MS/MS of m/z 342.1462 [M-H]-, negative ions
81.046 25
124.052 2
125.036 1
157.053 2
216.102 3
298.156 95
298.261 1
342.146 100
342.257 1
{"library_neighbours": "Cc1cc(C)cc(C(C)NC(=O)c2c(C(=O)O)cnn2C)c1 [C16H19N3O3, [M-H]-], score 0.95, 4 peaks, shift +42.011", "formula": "C18H21N3O4", "fragments": "298.156 C17H20N3O2-; 216.102 C13H14NO2-; 81.046 C4H5N2-", "smiles": "Cn1ncc(C(=O)O)c1C(=O)NCC1(c2ccccc2)CCCCO1", "name": "1-methyl-5-{[(2-phenyloxan-2-yl)methyl]carbamoyl}-1H-pyrazole-4-carboxylic acid", "instrument": "Bruker timsTOF Pro 2", "collision_energy": "20/40/60 eV combined", "ccs": "182.0"}
